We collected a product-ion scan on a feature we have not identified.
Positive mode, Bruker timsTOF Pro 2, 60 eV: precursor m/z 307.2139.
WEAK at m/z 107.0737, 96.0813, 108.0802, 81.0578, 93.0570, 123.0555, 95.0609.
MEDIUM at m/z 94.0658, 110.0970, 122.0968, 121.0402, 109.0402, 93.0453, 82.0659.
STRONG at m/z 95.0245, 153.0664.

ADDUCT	[M+H]+
NEUTRAL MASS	306.2056
PRECURSOR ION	C16H27N4O2+
FRAGMENTS	153.0664 C7H9N2O2+, 122.0968 C8H12N+, 121.0402 C6H5N2O+, 110.0970 C7H12N+, 109.0402 C5H5N2O+, 95.0245 C4H3N2O+, 94.0658 C6H8N+, 93.0453 C5H5N2+
FORMULA	C16H26N4O2
RDBE	6
GROUPS	amide; methoxy; tertiary amine; piperidine; pyrrolidine; pyrazole
SMILES	COCCn1ccc(C(=O)N2CCCC3(CCN(C)C3)C2)n1
